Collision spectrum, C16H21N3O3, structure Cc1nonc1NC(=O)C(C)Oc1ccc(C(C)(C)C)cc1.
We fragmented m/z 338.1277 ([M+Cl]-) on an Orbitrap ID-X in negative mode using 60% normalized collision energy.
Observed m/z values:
41.9980[22] [CNO-]
67.0295[6] [C3H3N2-]
95.0243[2]
111.0192[39]
133.0650[5]
149.0962[100]
173.1074[3]
